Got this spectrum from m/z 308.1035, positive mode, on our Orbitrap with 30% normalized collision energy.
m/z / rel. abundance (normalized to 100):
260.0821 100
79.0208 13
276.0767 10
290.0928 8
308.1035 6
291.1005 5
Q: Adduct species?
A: [M+H]+
Q: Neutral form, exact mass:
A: 307.0957
Q: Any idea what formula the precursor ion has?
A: C17H14N3O3+
Q: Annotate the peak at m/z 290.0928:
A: C17H12N3O2+
Q: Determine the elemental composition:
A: C17H13N3O3
Q: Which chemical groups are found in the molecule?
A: methoxy, benzene ring, indole
Q: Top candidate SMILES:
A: COc1ccc2[nH]c(O)c(-c3[nH]c4ccccc4c3N=O)c2c1
